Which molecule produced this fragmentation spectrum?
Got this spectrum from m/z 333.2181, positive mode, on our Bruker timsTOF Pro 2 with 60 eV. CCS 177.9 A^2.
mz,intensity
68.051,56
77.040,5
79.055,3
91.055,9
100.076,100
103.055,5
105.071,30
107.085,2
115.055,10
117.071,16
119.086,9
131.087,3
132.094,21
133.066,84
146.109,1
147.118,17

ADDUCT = [M+H]+
FORMULA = C19H28N2O3
NAME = (2S,4S)-1-[3-(4-tert-butylphenyl)propanoyl]-4-methoxypyrrolidine-2-carboxamide
SMILES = COC1CC(C(N)=O)N(C(=O)CCc2ccc(C(C)(C)C)cc2)C1
